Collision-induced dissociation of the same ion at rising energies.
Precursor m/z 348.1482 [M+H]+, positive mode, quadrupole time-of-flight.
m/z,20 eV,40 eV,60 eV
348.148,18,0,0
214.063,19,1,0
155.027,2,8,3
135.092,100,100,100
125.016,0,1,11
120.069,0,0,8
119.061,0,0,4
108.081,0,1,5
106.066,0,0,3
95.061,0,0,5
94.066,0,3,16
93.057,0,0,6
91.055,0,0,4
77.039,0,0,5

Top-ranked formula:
C18H22ClN3O2
Which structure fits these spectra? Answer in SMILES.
COc1cccc(Cl)c1CC(=O)N(C)C1CCCc2c1cnn2C
Common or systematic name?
2-(2-chloro-6-methoxyphenyl)-N-methyl-N-(1-methyl-4,5,6,7-tetrahydro-1H-indazol-4-yl)acetamide
